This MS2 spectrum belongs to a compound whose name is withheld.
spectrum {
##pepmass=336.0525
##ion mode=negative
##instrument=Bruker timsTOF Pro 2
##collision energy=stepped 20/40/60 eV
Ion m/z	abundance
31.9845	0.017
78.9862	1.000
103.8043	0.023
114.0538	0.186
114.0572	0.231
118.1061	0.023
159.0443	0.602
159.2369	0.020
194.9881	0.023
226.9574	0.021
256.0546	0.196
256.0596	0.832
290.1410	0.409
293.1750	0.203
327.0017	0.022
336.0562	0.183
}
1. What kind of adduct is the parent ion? [M-H]-
2. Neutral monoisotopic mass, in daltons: 337.0596
3. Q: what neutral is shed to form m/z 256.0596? CH4O2S
4. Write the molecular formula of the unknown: C13H14F3NO4S
5. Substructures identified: amide; alcohol; benzene ring; trifluoromethyl
6. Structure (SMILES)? S1(=O)(=O)CC(O)C(NC(=O)Cc2ccc(C(F)(F)F)cc2)C1
